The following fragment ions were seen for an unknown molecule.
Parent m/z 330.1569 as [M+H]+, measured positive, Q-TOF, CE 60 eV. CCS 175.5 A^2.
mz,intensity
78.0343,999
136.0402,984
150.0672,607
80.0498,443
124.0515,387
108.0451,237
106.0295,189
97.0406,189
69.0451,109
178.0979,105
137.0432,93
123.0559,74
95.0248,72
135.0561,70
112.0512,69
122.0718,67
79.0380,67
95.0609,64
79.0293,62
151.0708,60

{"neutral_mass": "329.1488", "formula": "C16H19N5O3", "rdbe": "10", "smiles": "COc1ncccc1C(=O)NC1CCCN(c2ncc[nH]c2=O)C1"}
